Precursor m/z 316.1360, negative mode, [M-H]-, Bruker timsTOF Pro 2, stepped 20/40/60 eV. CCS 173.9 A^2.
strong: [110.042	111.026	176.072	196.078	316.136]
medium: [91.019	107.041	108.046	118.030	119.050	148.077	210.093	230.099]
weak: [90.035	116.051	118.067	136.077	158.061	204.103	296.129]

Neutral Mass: 317.1427
Precursor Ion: C18H19FNO3-
Fragments: 196.078 C10H11FNO2-, 176.072 C10H10NO2-, 148.077 C9H10NO-, 119.050 C8H7O-, 111.026 C6H4FO-, 108.046 C6H6NO-, 91.019 C6H3O-
Formula: C18H20FNO3
Rdbe: 9
Groups: amide; phenol; benzene ring; aryl fluoride
Smiles: CCC(Oc1ccccc1F)C(=O)NCCc1ccccc1O
Name: 2-(2-fluorophenoxy)-N-[2-(2-hydroxyphenyl)ethyl]butanamide
